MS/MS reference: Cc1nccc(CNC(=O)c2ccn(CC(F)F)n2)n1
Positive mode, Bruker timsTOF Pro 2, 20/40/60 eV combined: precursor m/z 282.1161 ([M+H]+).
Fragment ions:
Mz 82.0531 Int 9, Mz 123.0795 Int 37, Mz 139.0307 Int 9, Mz 159.0379 Int 71, Mz 212.0936 Int 20
Mz 244.0996 Int 11, Mz 264.1060 Int 100, Mz 282.1165 Int 62
